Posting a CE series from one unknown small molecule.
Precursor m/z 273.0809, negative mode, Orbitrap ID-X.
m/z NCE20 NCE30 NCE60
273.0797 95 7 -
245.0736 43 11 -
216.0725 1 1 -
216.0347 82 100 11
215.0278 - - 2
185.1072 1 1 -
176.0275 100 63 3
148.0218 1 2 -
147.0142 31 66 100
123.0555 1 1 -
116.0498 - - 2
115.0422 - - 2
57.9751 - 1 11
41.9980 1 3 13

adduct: [M-H]-
formula: C13H14N4OS
smiles: O=C(Nc1snnc1-c1ccccc1)C1CCCN1
